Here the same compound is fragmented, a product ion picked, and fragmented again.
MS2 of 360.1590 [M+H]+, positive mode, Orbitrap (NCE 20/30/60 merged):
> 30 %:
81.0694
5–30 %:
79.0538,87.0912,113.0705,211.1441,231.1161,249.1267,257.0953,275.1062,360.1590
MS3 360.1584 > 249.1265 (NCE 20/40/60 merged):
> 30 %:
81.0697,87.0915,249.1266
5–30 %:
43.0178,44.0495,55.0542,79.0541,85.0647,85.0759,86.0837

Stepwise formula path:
C15H26N3O5S+ -(C5H5NO2)-> C10H21N2O3S+
What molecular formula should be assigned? C15H25N3O5S. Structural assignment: C1(CS(=O)(=O)N2CCN(C(=O)C(=O)NC3CC3)CC2)CCCCO1.
